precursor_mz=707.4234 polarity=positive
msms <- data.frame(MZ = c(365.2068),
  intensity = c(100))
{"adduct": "[2M+Na]+", "formula": "C18H26N6O", "fragments": "365.2068 C18H26N6NaO+", "instrument": "Bruker timsTOF Pro 2", "collision_energy": "60 eV", "ccs": "267.7"}
